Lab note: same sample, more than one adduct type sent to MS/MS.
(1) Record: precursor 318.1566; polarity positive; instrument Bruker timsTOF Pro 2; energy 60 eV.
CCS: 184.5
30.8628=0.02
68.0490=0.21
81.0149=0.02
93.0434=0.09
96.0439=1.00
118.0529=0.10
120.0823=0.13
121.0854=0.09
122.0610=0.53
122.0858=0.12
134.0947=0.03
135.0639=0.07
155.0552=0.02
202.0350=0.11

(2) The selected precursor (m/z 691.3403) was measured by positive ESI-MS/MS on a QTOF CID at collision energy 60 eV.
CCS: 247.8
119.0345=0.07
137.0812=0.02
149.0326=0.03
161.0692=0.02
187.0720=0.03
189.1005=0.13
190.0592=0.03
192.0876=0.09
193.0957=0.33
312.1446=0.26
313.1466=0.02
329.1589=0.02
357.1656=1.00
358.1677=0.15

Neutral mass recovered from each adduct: 334.1759 from 318.1566 as [M+H-NH3]+, 334.1755 from 691.3403 as [2M+Na]+.
Q: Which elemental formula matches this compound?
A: C15H22N6O3
Q: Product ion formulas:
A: from the [M+H-NH3]+ precursor, 122.0610 C7H8NO+, 96.0439 C5H6NO+, 68.0490 C4H6N+
Q: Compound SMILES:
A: Cc1cc(Cn2nnc(C(=O)NC(C)(C(N)=O)C(C)C)c2C)on1
